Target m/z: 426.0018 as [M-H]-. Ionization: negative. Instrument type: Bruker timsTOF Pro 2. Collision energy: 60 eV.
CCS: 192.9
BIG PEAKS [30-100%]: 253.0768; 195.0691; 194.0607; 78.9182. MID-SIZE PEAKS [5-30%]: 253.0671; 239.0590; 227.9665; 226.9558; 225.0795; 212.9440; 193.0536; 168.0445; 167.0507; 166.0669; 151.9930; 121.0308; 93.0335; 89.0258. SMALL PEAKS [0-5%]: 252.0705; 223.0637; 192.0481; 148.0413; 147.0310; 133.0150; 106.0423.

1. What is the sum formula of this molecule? C17H18BrNO5S
2. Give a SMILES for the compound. CCOc1ccc(S(=O)(=O)Nc2ccc(C(=O)OC)cc2Br)c(C)c1
